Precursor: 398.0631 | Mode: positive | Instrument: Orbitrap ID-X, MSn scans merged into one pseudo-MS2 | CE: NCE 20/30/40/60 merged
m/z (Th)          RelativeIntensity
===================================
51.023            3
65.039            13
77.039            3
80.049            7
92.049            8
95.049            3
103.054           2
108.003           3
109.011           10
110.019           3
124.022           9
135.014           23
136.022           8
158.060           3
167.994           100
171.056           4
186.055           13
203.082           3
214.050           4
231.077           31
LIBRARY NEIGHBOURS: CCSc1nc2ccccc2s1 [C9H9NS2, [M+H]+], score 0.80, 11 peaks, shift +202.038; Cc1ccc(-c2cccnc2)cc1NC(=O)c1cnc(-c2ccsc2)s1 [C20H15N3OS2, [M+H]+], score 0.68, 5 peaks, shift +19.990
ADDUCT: [M+H]+
FORMULA: C19H15N3O3S2
CLASS: Phenylpropanoids and polyketides > Cinnamic acids and derivatives > Hydroxycinnamic acids and derivatives
SMILES: C(Sc1nc2ccccc2s1)c1cc(C=C(C#N)C(N)=O)cc(OC)c1O
NAME: Tyrphostin AG 825
